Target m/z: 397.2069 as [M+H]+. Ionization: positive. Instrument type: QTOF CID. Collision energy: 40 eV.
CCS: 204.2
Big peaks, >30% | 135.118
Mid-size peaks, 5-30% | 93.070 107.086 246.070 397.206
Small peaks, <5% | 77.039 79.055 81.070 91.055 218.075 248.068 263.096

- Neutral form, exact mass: 396.1984
- Deduce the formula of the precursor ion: C22H29N4OS+
- List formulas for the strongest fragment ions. 246.070 C12H12N3OS+; 135.118 C10H15+; 107.086 C8H11+; 93.070 C7H9+; 79.055 C6H7+
- What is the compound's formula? C22H28N4OS
- Rings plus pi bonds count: 11
- Structural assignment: CCc1ccccc1-n1cnnc1SCC(=O)NC12CC3CC(CC(C3)C1)C2
